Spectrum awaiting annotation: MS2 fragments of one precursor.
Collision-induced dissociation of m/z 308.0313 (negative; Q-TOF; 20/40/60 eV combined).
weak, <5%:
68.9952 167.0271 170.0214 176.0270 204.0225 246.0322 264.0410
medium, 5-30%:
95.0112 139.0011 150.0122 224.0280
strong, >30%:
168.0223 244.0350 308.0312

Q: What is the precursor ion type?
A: [M-H]-
Q: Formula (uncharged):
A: C12H11ClF3NO3
Q: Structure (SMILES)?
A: Cc1ccc(C(=O)NC(CC(=O)O)C(F)(F)F)cc1Cl
